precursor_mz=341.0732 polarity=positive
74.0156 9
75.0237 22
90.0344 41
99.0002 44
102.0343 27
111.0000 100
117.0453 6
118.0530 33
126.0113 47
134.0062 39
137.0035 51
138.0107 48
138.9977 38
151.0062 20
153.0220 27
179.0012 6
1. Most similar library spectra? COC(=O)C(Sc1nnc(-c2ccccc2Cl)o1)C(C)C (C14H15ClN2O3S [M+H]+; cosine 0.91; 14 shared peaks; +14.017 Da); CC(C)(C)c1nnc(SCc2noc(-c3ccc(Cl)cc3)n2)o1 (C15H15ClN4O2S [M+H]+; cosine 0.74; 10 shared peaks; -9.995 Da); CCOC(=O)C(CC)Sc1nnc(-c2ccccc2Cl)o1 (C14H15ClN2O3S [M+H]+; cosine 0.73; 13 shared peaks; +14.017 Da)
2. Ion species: [M+H]+
3. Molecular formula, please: C15H17ClN2O3S
4. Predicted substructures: ester; methoxy; thioether; benzene ring; aryl chloride
5. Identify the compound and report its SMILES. CCCCC(Sc1nnc(-c2ccccc2Cl)o1)C(=O)OC
6. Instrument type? Bruker timsTOF Pro 2
7. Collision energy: 60 eV
8. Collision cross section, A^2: 177.9
